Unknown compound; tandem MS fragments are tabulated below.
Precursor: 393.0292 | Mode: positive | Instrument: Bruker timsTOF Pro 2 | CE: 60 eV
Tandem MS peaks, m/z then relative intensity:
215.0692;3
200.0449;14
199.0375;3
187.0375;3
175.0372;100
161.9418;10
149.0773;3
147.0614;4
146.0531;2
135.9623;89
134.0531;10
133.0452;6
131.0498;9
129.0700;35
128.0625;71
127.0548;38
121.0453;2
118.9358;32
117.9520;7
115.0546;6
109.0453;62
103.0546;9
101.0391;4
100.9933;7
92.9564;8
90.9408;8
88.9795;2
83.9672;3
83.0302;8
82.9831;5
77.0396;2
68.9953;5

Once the [M+H]+ adduct is accounted for, M = 393.0292 - 1.0073 = 392.0219 Da.
Accurate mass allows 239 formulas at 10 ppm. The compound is C15H12ClF3N2O3S (+2.5 ppm, 9 rings plus double bonds).
Interpreting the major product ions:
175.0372 C8H6F3O+, loss of C7H7ClN2O2S
135.9623 C3H3ClNOS+, loss of C12H10F3NO2
129.0700 C10H9+, loss of C5H4ClF3N2O3S
128.0625 C10H8+, loss of C5H5ClF3N2O3S
127.0548 C10H7+, loss of C5H6ClF3N2O3S
Rough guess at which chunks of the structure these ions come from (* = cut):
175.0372 *C(*)c1cccc(OC(F)(F)F)c1
135.9623 *c1snc(O)c1Cl
129.0700 *c1cccc(C2CC(*)C2)c1
128.0625 *c1cccc(C2CC(*)C2)c1
Structure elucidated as O=C(NC1CC(c2cccc(OC(F)(F)F)c2)C1)c1snc(O)c1Cl; its formula is C15H12ClF3N2O3S.
